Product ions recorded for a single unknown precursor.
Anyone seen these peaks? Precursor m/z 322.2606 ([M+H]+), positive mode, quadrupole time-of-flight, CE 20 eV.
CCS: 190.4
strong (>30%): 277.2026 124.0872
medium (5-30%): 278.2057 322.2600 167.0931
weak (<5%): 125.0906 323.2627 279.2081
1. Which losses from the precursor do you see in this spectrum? C2H7N (dimethylamine or ethylamine) to 277.2026
2. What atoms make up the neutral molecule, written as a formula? C17H31N5O
3. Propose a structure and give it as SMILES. CN(C)C(CNC(=O)NC1CCC(C)(C)CC1)c1cnn(C)c1
